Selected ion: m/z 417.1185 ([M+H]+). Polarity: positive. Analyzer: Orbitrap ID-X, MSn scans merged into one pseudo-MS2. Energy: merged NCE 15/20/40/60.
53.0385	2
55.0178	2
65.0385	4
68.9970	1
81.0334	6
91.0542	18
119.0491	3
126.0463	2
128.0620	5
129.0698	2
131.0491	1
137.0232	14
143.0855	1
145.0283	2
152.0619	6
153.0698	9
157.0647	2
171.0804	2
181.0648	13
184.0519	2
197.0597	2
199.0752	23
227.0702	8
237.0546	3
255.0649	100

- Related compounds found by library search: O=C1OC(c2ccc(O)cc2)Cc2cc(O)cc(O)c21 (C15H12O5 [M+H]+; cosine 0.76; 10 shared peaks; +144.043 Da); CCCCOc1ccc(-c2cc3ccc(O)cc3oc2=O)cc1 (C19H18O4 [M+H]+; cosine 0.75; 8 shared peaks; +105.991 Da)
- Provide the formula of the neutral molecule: C21H20O9
- Likely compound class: Isoflavonoids / Isoflavonoid O-glycosides
- What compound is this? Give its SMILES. O=c1c(-c2ccc(O)cc2)coc2cc(OC3OC(CO)C(O)C(O)C3O)ccc12
- Compound: Daidzin
